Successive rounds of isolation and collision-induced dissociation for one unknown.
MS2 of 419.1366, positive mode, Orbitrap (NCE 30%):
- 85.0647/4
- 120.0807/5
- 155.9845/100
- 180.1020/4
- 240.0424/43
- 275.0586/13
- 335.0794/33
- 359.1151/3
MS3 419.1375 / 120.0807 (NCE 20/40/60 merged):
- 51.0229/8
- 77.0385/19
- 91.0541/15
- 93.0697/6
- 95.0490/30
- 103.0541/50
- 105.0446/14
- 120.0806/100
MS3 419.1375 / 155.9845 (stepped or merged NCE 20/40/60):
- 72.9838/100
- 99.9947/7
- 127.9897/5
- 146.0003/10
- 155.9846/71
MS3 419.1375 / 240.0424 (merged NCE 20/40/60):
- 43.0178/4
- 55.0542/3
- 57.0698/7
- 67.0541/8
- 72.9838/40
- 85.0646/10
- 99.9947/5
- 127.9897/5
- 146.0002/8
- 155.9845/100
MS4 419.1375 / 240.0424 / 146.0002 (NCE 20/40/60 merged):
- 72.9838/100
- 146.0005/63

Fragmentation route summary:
C21H24ClN2O5+, minus C13H14ClNO5 gives C8H10N+
C21H24ClN2O5+, minus C15H21NO3 gives C6H3ClNO2+
C21H24ClN2O5+, minus C10H13NO2 gives C11H11ClNO3+
Question: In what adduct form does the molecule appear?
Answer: [M+H]+
Question: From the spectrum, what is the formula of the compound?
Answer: C21H23ClN2O5
Question: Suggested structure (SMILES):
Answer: COC(=O)C(Cc1ccccc1)NC(=O)c1cnc(OC2CCOCC2)c(Cl)c1
